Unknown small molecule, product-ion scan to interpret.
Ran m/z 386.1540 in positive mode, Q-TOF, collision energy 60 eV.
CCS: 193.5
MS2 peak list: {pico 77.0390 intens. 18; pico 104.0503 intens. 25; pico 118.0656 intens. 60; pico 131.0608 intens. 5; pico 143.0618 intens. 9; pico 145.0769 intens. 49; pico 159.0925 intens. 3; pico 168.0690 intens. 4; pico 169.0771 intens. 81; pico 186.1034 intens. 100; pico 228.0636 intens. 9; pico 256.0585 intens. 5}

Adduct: [M+H]+
Formula: C20H23N3O3S
Groups: methoxy; sulfonamide; benzene ring; pyrazole
Smiles: COc1cc(C)c(S(=O)(=O)Nc2c(C)nn(-c3ccccc3)c2C)cc1C
Name: N-(3,5-dimethyl-1-phenyl-1H-pyrazol-4-yl)-4-methoxy-2,5-dimethylbenzene-1-sulfonamide
